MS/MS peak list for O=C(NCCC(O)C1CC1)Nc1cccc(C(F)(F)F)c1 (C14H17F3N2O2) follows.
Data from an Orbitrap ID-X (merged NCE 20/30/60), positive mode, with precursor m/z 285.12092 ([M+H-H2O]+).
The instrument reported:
ABUNDANT [> 30 %]: m/z 79.05419 [C6H7+], 81.06958 [C6H9+], 98.09598 [C6H12N+], 285.12098 [C14H16F3N2O+]
LESS ABUNDANT [5–30 %]: m/z 53.03862 [C4H5+], 55.05416 [C4H7+], 56.04931 [C3H6N+], 217.05817 [C9H8F3N2O+]
LOW ABUNDANCE [≤ 5 %]: m/z 41.03868 [C3H5+], 162.05248 [C7H7F3N+], 205.05801 [C8H8F3N2O+], 235.06842 [C12H9F2N2O+]
